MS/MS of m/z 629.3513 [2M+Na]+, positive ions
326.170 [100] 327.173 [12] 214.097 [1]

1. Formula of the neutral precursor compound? C14H21N7O
2. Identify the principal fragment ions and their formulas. 326.170 C14H21N7NaO+
3. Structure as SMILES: CN(C)C1CN(C(=O)CCc2cn[nH]c2)CC1n1ccnn1
4. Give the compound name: 1-[(3R,4S)-3-(dimethylamino)-4-(1H-1,2,3-triazol-1-yl)pyrrolidin-1-yl]-3-(1H-pyrazol-4-yl)propan-1-one
5. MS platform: Bruker timsTOF Pro 2
6. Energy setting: 20/40/60 eV combined
7. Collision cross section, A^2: 236.3
